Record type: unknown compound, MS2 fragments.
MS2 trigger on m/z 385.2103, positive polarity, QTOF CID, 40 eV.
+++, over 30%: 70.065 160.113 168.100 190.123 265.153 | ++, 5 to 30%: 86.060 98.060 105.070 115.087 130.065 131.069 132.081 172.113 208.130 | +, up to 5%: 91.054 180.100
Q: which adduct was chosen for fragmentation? [M+H]+. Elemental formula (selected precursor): C20H28F3N2O2+. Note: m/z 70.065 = C4H8N+. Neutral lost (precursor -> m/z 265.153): C8H8O. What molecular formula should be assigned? C20H27F3N2O2. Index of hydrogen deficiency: 7. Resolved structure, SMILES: FC(F)(F)C1CCC(NC(=O)CN2CC(C)OC(c3ccccc3)C2)CC1. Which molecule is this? 2-(2-methyl-6-phenylmorpholin-4-yl)-N-[4-(trifluoromethyl)cyclohexyl]acetamide.
